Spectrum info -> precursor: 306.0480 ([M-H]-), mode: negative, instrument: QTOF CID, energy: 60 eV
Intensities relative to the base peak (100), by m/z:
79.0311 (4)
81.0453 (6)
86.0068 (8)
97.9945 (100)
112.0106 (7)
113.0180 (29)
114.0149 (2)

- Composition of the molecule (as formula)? C14H14ClN3OS
- Elucidated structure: c1c(Cl)ccc2c1CCC2NC(=O)Nc1ncc(C)s1
- Compound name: 1-(5-chloro-2,3-dihydro-1H-inden-1-yl)-3-(5-methyl-1,3-thiazol-2-yl)urea
